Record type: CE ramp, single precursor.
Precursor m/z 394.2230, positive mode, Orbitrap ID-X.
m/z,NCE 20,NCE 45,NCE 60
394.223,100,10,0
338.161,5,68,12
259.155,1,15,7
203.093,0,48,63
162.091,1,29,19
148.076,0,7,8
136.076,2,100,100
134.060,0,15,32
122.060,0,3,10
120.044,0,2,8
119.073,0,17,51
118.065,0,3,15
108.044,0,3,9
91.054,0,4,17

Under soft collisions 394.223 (C22H28N5O2+) leads; under hard collisions 136.076 (C8H10NO+) leads.
{"adduct": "[M+H]+", "fragments": "338.161 C18H20N5O2+; 259.155 C14H19N4O+; 203.093 C10H11N4O+; 162.091 C10H12NO+; 136.076 C8H10NO+; 134.060 C8H8NO+; 119.073 C8H9N+; 118.065 C8H8N+", "formula": "C22H27N5O2", "smiles": "CCC(C)n1ncn(-c2ccc(N3CCN(c4ccc(O)cc4)CC3)cc2)c1=O"}
